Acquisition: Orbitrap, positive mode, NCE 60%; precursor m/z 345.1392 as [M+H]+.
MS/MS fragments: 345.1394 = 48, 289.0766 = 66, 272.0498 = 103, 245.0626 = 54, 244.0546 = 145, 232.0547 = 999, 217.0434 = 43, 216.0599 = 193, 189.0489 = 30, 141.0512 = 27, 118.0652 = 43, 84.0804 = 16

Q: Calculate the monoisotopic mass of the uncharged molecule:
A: 344.1307
Q: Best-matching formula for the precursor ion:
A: C17H21N4O2S+
Q: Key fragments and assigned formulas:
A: 289.0766 C13H13N4O2S+, 272.0498 C13H10N3O2S+, 244.0546 C12H10N3OS+, 232.0547 C11H10N3OS+, 216.0599 C11H10N3S+
Q: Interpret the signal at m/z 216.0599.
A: C11H10N3S+
Q: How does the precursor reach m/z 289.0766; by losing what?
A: C4H8
Q: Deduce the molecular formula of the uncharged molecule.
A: C17H20N4O2S
Q: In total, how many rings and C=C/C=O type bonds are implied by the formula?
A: 10
Q: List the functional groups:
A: amide, pyridine, thiophene, pyrimidine
Q: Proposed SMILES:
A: CCC(C)NC(=O)Cn1cnc2c(sc3nc(C)cc(C)c32)c1=O
